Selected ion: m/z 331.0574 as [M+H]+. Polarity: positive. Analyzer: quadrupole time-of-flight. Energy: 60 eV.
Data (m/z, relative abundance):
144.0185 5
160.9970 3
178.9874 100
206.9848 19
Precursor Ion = C13H11ClF3N4O+
Formula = C13H10ClF3N4O
Rdbe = 9
Name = 7-[3-chloro-5-(trifluoromethyl)benzoyl]-5H,6H,7H,8H-[1,2,4]triazolo[4,3-a]pyrazine
Smiles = O=C(c1cc(Cl)cc(C(F)(F)F)c1)N1CCn2cnnc2C1
